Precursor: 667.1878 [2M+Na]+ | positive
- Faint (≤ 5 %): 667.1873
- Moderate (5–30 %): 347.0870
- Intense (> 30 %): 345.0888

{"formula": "C15H18N2O4S", "instrument": "Bruker timsTOF Pro 2", "collision_energy": "20 eV", "ccs": "236.6"}
